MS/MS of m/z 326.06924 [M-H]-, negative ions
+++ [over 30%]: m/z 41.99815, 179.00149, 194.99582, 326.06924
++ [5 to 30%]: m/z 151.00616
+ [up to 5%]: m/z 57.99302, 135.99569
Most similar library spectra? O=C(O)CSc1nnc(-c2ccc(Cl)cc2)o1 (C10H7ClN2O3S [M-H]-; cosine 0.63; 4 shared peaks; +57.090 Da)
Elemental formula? C17H14ClN3O2
Which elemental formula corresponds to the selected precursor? C17H13ClN3O2-
Informative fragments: 41.99815 = cyanate
Record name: 3-chloro-N-[4-(3,4-dimethylphenyl)-1,2,5-oxadiazol-3-yl]benzamide
Annotation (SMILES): Cc1ccc(-c2nonc2NC(=O)c2cccc(Cl)c2)cc1C
Instrument: Orbitrap ID-X, MSn scans merged into one pseudo-MS2
Collision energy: stepped or merged NCE 20/30/40/60
